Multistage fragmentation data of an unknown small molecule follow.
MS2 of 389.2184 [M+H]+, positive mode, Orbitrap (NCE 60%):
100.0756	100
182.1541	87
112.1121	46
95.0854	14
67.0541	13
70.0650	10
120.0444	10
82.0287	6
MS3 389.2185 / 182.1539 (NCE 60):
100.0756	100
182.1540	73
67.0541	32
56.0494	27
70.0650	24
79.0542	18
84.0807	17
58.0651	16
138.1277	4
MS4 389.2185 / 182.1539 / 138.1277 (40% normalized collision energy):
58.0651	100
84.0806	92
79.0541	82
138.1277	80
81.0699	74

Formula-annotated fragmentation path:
C20H29N4O4+, minus C9H9N3O3 gives C11H20NO+, minus C2H4O gives C9H16N+
1. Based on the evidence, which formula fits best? C20H28N4O4
2. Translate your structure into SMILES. O=C(CCc1nc(-c2ccco2)no1)N1CCC(CCN2CCOCC2)CC1
3. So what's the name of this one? 3-[3-(furan-2-yl)-1,2,4-oxadiazol-5-yl]-1-{4-[2-(morpholin-4-yl)ethyl]piperidin-1-yl}propan-1-one
